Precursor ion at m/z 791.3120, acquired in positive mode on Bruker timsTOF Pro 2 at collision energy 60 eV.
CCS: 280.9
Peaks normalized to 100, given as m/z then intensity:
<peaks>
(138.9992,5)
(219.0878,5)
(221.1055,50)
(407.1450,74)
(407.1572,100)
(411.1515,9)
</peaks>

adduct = [2M+Na]+
formula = C20H24N4O2S
fragments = 221.1055 C13H14N2Na+
smiles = O=C(CSc1nc2c(n1-c1ccccc1)CCCC2)NC1CCCNC1=O
